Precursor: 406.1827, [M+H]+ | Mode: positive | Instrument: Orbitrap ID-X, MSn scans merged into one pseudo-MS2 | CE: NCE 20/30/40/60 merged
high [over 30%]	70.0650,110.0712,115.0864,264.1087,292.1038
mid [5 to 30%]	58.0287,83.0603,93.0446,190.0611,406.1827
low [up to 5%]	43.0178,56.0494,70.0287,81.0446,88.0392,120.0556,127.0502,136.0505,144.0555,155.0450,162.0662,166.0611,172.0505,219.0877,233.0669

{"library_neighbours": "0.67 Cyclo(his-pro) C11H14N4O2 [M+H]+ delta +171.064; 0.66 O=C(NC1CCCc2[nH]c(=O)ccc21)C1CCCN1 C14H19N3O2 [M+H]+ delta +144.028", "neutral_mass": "405.1761", "candidate_formulas": "C13H28FN3O10 (-1.1 ppm), C17H23N7O5 (-1.6 ppm), C14H32FN3O5S2 (-3.3 ppm), C11H28ClN7O7 (+3.8 ppm); 55 CHNOPSFCl formulas within 5 ppm", "formula": "C17H23N7O5", "fragments": "292.1038 C12H14N5O4+, 264.1087 C11H14N5O3+, 115.0864 C5H11N2O+, 110.0712 C5H8N3+, 70.0650 C4H8N+", "class": "Carboxylic acids and derivatives / Amino acids, peptides, and analogues", "name": "Taltirelin", "smiles": "CN1C(=O)CC(C(=O)NC(Cc2cnc[nH]2)C(=O)N2CCCC2C(N)=O)NC1=O"}
